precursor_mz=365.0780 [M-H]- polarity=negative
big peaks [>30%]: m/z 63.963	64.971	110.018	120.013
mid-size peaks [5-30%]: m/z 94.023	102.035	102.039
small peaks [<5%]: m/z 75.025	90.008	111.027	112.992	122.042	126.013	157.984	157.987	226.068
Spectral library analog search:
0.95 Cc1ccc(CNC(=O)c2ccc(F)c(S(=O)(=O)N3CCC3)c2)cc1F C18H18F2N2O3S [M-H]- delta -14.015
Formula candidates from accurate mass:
C11H15F5N2O6 (+0.7 ppm), C17H16F2N2O3S (+0.8 ppm), C22H13F3O2 (-4.1 ppm), C14H16Cl2N8 (-6.1 ppm), C14H20ClFN2O4S (+9.9 ppm); 150 CHNOPSFCl formulas within 10 ppm
Top-ranked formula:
C17H16F2N2O3S
Identify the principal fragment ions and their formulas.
157.984 C6H3FO2S-, 122.042 C7H5FN-, 120.013 C3H6NO2S-, 102.035 C7H4N-, 75.025 C6H3-, 64.971 HO2S-, 63.963 O2S-
From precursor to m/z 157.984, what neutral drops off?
C11H12FN2O
Functional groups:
amide; sulfonamide; benzene ring; aryl fluoride
Best-matching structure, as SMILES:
O=C(NCc1ccc(F)cc1)c1ccc(F)c(S(=O)(=O)N2CCC2)c1
Annotated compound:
3-(azetidine-1-sulfonyl)-4-fluoro-N-[(4-fluorophenyl)methyl]benzamide
Instrument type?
Bruker timsTOF Pro 2
CE:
60 eV
Collision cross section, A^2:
184.5
